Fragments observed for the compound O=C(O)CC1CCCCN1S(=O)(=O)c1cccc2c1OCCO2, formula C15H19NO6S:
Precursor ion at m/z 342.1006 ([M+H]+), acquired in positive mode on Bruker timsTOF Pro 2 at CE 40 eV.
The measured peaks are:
strong (>30%): 107.0131 [C6H3O2+] 135.0446 [C8H7O2+] 199.0066 [C8H7O4S+]
medium (5-30%): 84.0812 [C5H10N+] 282.0798 [C13H16NO4S+]
weak (<5%): 79.0549 [C6H7+] 151.0392 163.0510 201.0026
Collision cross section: 165.8
